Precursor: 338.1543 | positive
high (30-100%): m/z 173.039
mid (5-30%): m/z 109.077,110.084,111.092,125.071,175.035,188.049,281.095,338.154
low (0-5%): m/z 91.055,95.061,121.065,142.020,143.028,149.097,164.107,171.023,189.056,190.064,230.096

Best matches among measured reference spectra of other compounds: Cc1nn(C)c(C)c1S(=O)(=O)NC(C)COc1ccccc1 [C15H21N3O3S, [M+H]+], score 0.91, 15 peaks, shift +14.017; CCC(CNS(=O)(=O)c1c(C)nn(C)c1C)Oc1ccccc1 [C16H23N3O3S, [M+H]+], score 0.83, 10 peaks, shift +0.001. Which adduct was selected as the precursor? [M+H]+. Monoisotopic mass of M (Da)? 337.1460. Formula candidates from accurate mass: C16H23N3O3S (+3.0 ppm), C14H20FN7S (-4.4 ppm), C12H23N3O8 (-4.4 ppm), C14H25FNO5P (+4.7 ppm); 46 CHNOPSFCl formulas within 10 ppm. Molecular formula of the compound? C16H23N3O3S. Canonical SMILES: Cc1ccc(OCC(C)NS(=O)(=O)c2c(C)nn(C)c2C)cc1. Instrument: Bruker timsTOF Pro 2. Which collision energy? 20/40/60 eV combined. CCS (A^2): 171.1.
